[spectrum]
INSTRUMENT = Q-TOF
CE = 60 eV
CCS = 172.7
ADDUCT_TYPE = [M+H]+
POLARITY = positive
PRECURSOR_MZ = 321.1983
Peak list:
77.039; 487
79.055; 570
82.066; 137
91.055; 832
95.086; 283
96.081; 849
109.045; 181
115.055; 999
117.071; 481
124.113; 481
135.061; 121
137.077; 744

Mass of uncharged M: 320.1900. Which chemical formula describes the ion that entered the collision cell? C18H26FN2O2+. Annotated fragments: 137.077 C9H10F+; 124.113 C8H14N+; 109.045 C7H6F+; 96.081 C6H10N+; 95.086 C7H11+. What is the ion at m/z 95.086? C7H11+. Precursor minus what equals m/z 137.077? C9H16N2O2. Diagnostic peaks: 109.045 = fluorobenzyl. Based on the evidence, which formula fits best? C18H25FN2O2. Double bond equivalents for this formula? 7. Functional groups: alcohol, urea, benzene ring, piperidine, aryl fluoride. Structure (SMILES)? Cc1cc(F)ccc1CCNC(=O)N1CCC(O)CC12CCC2.
